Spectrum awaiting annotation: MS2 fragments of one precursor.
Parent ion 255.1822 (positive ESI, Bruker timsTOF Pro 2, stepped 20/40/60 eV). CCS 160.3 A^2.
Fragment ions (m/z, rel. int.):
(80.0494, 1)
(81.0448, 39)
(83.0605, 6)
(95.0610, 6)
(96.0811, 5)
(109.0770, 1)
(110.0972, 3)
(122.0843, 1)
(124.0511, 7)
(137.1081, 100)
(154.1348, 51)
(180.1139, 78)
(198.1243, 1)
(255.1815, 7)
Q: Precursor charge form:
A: [M+H]+
Q: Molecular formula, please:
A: C12H22N4O2
Q: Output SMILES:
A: CC(C)Cn1ccnc1CNC(=O)NC(C)CO
